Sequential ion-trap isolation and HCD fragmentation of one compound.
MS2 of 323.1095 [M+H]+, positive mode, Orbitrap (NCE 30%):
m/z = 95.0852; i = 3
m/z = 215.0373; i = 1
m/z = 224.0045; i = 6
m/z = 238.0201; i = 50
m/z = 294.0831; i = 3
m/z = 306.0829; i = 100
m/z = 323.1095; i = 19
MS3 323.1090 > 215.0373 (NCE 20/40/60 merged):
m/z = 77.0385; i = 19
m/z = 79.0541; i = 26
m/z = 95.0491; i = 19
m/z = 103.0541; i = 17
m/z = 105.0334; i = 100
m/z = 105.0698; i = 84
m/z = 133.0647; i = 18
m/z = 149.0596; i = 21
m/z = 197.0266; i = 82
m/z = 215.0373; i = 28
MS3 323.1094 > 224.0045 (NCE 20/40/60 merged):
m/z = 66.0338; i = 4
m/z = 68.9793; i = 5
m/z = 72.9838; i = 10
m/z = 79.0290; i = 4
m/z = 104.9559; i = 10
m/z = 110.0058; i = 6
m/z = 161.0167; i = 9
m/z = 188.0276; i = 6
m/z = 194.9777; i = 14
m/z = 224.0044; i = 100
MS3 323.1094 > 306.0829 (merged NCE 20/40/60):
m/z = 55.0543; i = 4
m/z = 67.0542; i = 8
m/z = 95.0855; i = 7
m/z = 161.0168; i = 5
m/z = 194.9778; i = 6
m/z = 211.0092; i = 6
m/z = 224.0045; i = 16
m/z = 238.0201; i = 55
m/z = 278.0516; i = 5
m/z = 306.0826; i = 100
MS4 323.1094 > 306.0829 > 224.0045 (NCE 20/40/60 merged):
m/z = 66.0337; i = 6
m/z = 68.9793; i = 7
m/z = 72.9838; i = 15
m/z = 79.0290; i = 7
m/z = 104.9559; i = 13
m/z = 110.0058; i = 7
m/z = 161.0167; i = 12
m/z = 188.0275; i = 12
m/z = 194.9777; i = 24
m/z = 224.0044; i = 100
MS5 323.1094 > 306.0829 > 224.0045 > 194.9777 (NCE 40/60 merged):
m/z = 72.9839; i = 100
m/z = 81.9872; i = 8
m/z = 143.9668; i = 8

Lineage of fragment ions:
C15H20ClN4S+ -(C6H13N)-> C9H7ClN3S+
C15H20ClN4S+ -(H3N)-> C15H17ClN3S+ -(C6H10)-> C9H7ClN3S+ -(CH3N)-> C8H4ClN2S+
FORMULA	C15H19ClN4S
SMILES	NC(C)C1CCCN(c2ccc(-c3ccc(Cl)s3)nn2)C1
